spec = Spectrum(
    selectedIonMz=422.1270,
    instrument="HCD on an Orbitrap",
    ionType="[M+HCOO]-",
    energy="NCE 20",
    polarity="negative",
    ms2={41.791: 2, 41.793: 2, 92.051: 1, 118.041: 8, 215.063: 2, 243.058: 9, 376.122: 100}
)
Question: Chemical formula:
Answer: C20H16FN5O2
Question: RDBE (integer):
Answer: 15
Question: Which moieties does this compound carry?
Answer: amide, benzene ring, pyridine, aryl fluoride
Question: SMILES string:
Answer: O=C(Cn1nnc2ccccc21)NCc1ccc(Oc2cccnc2)c(F)c1
